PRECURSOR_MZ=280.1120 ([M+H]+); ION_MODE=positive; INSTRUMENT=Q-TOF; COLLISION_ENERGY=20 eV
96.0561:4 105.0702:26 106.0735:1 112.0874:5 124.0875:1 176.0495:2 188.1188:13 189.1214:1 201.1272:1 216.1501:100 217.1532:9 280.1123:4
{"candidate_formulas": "C13H17N3O2S (+2.1 ppm), C15H15F2NO2 (-8.5 ppm), C6H17F3N5O2P (-8.9 ppm); 23 CHNOPSFCl formulas within 10 ppm", "formula": "C13H17N3O2S", "name": "4-ethyl-3-methyl-5-[(4-methylphenyl)methanesulfonyl]-4H-1,2,4-triazole", "smiles": "CCn1c(C)nnc1S(=O)(=O)Cc1ccc(C)cc1"}
